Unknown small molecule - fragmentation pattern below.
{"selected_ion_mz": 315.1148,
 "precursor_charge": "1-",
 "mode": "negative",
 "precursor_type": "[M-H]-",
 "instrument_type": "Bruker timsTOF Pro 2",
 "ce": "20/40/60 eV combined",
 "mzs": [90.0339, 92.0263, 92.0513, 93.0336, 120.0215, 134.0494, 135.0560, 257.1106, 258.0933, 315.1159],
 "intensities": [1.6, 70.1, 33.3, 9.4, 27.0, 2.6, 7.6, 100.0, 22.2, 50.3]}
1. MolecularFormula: C17H17FN2O3
2. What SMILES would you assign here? Cc1ccc(CNC(=O)c2ccc(OCC(N)=O)cc2)cc1F
